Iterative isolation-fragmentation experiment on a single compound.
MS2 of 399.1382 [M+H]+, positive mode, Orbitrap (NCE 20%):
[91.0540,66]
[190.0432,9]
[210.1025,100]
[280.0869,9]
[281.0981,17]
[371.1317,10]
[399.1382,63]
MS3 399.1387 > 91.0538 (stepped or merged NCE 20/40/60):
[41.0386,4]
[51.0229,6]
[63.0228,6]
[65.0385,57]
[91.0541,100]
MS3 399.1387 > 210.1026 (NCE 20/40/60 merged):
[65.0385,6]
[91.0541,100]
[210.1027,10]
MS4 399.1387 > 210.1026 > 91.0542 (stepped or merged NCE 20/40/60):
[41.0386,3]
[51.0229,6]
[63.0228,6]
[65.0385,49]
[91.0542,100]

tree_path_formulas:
C22H19N6S+ -(C15H12N6S)-> C7H7+
Q: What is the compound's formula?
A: C22H18N6S
Q: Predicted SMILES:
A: c1ccc(CSc2nnc(Cn3nnc4ccccc43)n2-c2ccccc2)cc1
